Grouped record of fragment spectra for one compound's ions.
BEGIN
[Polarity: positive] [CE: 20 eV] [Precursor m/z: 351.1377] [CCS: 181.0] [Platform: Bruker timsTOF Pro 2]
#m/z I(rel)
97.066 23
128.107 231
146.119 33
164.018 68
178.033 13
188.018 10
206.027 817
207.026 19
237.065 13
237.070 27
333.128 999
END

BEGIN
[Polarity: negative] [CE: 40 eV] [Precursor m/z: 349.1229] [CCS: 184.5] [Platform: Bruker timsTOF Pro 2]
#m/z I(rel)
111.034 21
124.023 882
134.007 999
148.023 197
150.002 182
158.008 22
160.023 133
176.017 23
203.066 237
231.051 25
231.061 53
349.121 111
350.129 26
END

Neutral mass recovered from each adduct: 350.1304 from 351.1377 as [M+H]+; 350.1302 from 349.1229 as [M-H]-.
{"formula": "C17H22N2O4S", "fragments": "from the [M-H]- precursor, 203.066 C11H11N2S-; 150.002 C7H4NOS-; 148.023 C8H6NS-; 134.007 C7H4NS-; 124.023 C6H6NS-", "smiles": "O=C(CC1Sc2ccccc2NC1=O)N(C)CC1(O)CCOCC1"}
